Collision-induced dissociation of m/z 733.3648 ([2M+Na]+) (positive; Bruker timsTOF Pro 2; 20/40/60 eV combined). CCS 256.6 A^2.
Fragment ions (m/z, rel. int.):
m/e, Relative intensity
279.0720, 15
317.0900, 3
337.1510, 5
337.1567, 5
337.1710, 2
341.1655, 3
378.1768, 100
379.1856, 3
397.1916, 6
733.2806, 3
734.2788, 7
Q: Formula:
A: C18H24F3N3O
Q: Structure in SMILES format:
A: CC(C)N(C(=O)NC1CCN(c2ccccc2C(F)(F)F)C1)C1CC1
